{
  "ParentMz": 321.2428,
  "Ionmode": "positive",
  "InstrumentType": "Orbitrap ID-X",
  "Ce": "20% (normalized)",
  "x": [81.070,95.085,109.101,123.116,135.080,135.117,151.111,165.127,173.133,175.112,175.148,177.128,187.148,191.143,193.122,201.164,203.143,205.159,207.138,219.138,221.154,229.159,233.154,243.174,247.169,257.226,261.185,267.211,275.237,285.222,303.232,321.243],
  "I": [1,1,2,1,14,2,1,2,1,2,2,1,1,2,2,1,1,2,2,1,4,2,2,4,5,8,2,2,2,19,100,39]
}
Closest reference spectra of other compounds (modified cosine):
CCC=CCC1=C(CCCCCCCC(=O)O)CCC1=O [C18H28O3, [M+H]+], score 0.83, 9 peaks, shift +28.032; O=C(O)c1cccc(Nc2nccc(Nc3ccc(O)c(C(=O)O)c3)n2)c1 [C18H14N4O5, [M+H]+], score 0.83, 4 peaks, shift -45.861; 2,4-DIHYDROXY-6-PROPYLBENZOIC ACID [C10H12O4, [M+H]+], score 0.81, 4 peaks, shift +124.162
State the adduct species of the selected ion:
[M+H]+
What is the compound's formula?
C20H32O3
Main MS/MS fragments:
303.232 C20H31O2+, 285.222 C20H29O+, 257.226 C19H29+, 247.169 C16H23O2+, 243.174 C17H23O+, 221.154 C14H21O2+, 135.080 C9H11O+
What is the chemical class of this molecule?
Prenol lipids / Diterpenoids
Compound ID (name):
DITERPENE DERIV 329
Which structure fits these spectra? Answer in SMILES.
CC1=CC(=O)CC2C1(C)CCC(C)C2(C)CCC(C)CC(=O)O
Reported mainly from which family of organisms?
Asteraceae
